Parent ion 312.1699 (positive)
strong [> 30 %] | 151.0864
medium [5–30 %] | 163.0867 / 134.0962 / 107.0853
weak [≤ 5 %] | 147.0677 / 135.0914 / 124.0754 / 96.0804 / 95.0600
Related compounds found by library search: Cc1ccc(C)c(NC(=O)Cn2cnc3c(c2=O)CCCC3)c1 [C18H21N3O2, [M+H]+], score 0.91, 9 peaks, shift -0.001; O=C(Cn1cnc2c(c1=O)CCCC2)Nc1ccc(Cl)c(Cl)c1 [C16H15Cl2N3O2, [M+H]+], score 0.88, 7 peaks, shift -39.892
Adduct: [M+H]+
Give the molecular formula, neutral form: C18H21N3O2
What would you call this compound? N-(2,3-dimethylphenyl)-2-(4-oxo-3,4,5,6,7,8-hexahydroquinazolin-3-yl)acetamide
Suggested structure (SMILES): Cc1cccc(NC(=O)Cn2cnc3c(c2=O)CCCC3)c1C
Instrument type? Orbitrap ID-X
Energy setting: NCE 60%
